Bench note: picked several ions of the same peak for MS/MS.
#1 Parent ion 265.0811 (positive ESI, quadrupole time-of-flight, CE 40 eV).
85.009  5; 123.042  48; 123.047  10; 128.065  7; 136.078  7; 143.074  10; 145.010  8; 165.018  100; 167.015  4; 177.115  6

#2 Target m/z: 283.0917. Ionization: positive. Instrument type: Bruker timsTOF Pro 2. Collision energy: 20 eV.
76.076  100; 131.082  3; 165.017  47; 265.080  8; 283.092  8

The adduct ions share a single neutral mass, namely 282.0844 from 265.0811 as [M+H-H2O]+, 282.0844 from 283.0917 as [M+H]+.
Question: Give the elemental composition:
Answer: C13H15FN2O2S
Question: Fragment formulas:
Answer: from the [M+H-H2O]+ precursor, 165.018 C9H6FS+, 145.010 C9H5S+
Question: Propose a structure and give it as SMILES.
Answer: CC(O)CNC(=O)NCc1cc2cc(F)ccc2s1
